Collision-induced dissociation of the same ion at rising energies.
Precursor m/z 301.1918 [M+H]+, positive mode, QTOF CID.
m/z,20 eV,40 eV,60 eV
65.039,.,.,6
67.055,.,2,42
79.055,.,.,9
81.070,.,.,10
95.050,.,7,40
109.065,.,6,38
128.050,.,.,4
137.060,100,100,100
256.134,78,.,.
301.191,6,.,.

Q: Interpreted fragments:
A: 256.134 C16H18NO2+; 137.060 C8H9O2+; 109.065 C7H9O+; 95.050 C6H7O+; 67.055 C5H7+
Q: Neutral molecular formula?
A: C18H24N2O2
Q: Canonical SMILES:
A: Cc1oc(C)c(C(=O)NCC(c2ccccc2)N(C)C)c1C
